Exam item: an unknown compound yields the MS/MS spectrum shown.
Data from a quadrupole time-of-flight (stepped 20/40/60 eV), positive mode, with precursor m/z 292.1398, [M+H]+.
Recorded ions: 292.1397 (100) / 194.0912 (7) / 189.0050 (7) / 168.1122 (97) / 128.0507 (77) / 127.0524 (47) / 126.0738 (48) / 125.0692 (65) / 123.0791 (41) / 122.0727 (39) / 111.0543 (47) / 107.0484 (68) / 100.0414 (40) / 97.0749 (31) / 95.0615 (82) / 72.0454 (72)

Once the [M+H]+ adduct is accounted for, M = 292.1398 - 1.0073 = 291.1325 Da.
We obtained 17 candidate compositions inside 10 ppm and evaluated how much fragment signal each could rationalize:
C8H18ClN9O +0.8 ppm, 58%
C11H19F2N5S -1.4 ppm, 65%
C13H17N5O3 -2.1 ppm, 88%
C10H18FN5O4 -6.0 ppm, 85%
C11H16F3N5O +6.3 ppm, 65%
Result: C13H17N5O3 (-2.1 ppm, RDBE 8). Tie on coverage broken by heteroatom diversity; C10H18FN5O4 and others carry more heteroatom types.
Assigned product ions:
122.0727 C6H8N3+, loss of C7H10N2O3
100.0414 C4H6NO2+, loss of C9H12N4O
95.0615 C5H7N2+, loss of C8H11N3O3
72.0454 C3H6NO+, loss of C10H12N4O2
Candidate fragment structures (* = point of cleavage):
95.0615 *C(*)c1ccnn1C
Candidate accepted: Cn1nccc1C1CN(C(=O)NCc2ccon2)CCO1, C13H17N5O3.
